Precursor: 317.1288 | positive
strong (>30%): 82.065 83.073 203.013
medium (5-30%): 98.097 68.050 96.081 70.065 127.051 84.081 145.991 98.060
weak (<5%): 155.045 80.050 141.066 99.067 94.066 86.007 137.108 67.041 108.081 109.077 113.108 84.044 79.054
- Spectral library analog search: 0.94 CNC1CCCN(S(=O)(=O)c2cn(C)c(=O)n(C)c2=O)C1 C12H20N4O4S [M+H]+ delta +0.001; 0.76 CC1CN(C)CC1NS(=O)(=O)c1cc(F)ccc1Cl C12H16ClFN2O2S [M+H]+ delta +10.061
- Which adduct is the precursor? [M+H]+
- Formulas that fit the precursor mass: C12H26ClFN2S2 (+1.7 ppm), C12H26ClO5P (+2.8 ppm), C12H20N4O4S (+3.2 ppm), C8H22FN6O2PS (-9.9 ppm); 52 CHNOPSFCl formulas within 10 ppm
- Write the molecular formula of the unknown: C12H20N4O4S
- Structure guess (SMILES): CNCC1CCCN1S(=O)(=O)c1cn(C)c(=O)n(C)c1=O
- Which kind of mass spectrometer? Bruker timsTOF Pro 2
- Energy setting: 60 eV
- Collision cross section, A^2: 167.9
